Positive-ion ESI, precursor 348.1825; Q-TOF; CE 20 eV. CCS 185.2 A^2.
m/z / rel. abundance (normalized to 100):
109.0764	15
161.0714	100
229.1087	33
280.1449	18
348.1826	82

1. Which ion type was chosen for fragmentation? [M+H]+
2. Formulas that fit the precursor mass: C20H21N5O (+1.8 ppm), C9H23F2N7O5 (+6.8 ppm), C11H24F3N5O4 (-8.1 ppm); 39 CHNOPSFCl formulas within 10 ppm
3. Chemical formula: C20H21N5O
4. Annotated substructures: amide, benzene ring, pyridine, pyrazole
5. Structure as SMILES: c1ccc2c(c1)CCN2C(=O)c1cccnc1NCCCn1cccn1
